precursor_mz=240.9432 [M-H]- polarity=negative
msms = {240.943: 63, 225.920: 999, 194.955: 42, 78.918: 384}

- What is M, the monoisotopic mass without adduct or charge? 241.9513
- Which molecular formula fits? C8H7BrN2S
- What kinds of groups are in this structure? thioether; benzene ring; imidazole; aryl bromide
- Structure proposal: CSc1nc2ccc(Br)cc2[nH]1
- Instrument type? Orbitrap ID-X
- Energy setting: NCE 45
